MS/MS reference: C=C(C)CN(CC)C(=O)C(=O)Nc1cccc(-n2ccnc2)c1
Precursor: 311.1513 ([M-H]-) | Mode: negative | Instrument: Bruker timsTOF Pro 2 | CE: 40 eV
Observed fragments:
107.061  7 "C6H7N2-"; 131.061  3 "C8H7N2-"; 133.041  10 "C7H5N2O-"; 143.061  6 "C9H7N2-"; 157.039  3; 158.072  100 "C9H8N3-";
184.051  26 "C10H6N3O-"; 186.102  7; 212.121  8
